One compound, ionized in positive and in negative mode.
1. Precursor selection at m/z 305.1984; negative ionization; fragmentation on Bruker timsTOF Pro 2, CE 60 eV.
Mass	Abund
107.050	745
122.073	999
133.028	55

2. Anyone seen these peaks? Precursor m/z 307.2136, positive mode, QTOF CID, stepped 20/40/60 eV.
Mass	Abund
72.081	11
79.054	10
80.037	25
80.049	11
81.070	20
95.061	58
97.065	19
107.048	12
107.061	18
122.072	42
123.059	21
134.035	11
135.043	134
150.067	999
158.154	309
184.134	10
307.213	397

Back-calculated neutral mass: 306.2057 from 305.1984 as [M-H]-; 306.2063 from 307.2136 as [M+H]+.
Formula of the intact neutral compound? C16H26N4O2. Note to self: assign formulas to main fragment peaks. from the [M+H]+ precursor, 158.154 C9H20NO+; 150.067 C7H8N3O+; 135.043 C8H7O2+; 122.072 C6H8N3+; 95.061 C5H7N2+. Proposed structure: CCCN(CC1CCCCO1)C(=O)Nc1cnc(CC)nc1. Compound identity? 1-(2-ethylpyrimidin-5-yl)-3-[(oxan-2-yl)methyl]-3-propylurea.
